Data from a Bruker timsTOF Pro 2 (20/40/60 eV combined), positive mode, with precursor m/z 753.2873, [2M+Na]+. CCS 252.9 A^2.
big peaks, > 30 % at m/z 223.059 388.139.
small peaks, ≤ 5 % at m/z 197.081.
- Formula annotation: C19H19N5O3
- What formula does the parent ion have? C38H38N10NaO6+
- Deduced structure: Cc1cc(NC(=O)NC(C)c2ccc3c(c2)OCO3)n(-c2ccccn2)n1
- Common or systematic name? 1-[1-(1,3-dioxaindan-5-yl)ethyl]-3-[3-methyl-1-(pyridin-2-yl)-1H-pyrazol-5-yl]urea
